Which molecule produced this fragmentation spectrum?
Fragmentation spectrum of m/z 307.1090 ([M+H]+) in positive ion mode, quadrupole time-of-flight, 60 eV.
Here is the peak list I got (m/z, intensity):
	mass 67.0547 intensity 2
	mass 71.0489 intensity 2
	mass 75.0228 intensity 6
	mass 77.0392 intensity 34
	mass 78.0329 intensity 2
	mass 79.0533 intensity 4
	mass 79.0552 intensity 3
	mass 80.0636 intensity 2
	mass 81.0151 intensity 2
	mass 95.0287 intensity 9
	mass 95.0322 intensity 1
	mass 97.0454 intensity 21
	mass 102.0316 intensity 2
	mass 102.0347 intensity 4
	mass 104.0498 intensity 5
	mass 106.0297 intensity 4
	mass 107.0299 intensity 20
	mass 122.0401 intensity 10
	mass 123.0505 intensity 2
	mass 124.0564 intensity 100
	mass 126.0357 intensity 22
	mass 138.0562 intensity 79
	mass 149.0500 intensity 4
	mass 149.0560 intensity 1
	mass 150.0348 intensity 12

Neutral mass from [M+H]+: 307.1090 - 1.0073 = 306.1017 Da.
Mass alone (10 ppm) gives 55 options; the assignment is C15H15FN2O4, error +0.5 ppm, RDBE 9.
Working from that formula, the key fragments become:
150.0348 C8H5FNO+, loss of C7H11NO3
124.0564 C7H7FN+, loss of C8H9NO4
122.0401 C7H5FN+, loss of C8H11NO4
107.0299 C7H4F+, loss of C8H12N2O4
104.0498 C7H6N+, loss of C8H10FNO4
97.0454 C6H6F+, loss of C9H10N2O4
95.0287 C6H4F+, loss of C9H12N2O4
75.0228 C6H3+, loss of C9H13FN2O4
Identified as CC(C)c1cc(C(=O)Nc2ccc(CC(=O)O)c(F)c2)no1 (molecular formula C15H15FN2O4).
